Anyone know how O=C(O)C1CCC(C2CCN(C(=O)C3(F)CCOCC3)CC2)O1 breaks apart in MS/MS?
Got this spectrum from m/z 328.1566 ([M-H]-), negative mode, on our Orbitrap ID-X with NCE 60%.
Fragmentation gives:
41.003/30 [C2HO-]
41.998/43 [CNO-]
43.018/45 [C2H3O-]
72.993/57 [C2HO3-]
98.061/27 [C5H8NO-]
108.045/40 [C6H6NO-]
123.081/100 [C8H11O-]
126.056/52 [C6H8NO2-]
